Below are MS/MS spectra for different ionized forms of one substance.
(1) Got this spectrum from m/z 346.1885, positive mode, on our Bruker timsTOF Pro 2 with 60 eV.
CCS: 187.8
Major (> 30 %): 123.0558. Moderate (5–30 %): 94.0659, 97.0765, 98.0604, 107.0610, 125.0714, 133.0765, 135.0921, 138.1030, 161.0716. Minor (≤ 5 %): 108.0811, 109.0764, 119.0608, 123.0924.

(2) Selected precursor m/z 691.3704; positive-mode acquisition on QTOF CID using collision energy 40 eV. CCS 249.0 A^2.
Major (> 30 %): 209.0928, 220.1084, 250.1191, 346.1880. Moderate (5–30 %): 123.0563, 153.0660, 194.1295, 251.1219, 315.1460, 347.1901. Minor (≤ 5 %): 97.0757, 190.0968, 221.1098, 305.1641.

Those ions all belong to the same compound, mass 345.1812 from 346.1885 as [M+H]+, 345.1816 from 691.3704 as [2M+H]+.
Which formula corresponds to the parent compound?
C17H23N5O3
Note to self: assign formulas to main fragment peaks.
from the [2M+H]+ precursor, 346.1880 C17H24N5O3+; 250.1191 C12H16N3O3+; 220.1084 C11H14N3O2+; 209.0928 C10H13N2O3+; 153.0660 C7H9N2O2+
Molecular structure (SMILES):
n1oc(CC)c(NC(=O)C2CC(=O)N(C)C2c2cnn(C)c2C)c1C
